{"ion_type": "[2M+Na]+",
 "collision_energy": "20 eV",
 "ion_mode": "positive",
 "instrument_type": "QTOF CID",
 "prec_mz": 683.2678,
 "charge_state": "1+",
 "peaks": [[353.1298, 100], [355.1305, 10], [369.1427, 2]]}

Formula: C18H22N2O2S
